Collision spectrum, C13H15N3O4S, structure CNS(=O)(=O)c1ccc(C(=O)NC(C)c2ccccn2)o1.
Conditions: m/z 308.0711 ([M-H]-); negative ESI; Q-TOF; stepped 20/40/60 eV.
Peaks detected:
| m/z | rel. int. |
|---|---|
| 160.0073 | 100 |
| 308.0712 | 88 |
| 96.0451 | 42 |
| 81.0219 | 37 |
| 229.0854 | 33 |
| 144.9835 | 19 |
| 112.0408 | 17 |
| 96.0484 | 16 |
| 63.9627 | 15 |
| 132.0135 | 11 |
| 64.9713 | 7 |
| 93.9986 | 6 |
| 215.0819 | 6 |
| 229.0811 | 6 |
| 81.0246 | 6 |
| 173.0700 | 4 |
Ion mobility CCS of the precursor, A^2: 177.3
